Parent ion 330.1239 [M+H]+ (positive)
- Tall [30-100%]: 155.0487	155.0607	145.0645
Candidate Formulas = C11H17FN7O2P (+0.3 ppm), C12H17ClFN7O (-0.3 ppm), C20H15N3O2 (+0.6 ppm), C15H16ClN7 (+3.2 ppm), C18H20NO3P (-4.4 ppm); 30 CHNOPSFCl formulas within 5 ppm
Formula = C20H15N3O2
Fragments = 155.0487 C11H7O+
Smiles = c1cccc2ccc(C(=O)NCc3n[nH]c(=O)c4ccccc34)cc12
Instrument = Orbitrap ID-X
Collision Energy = NCE 60%
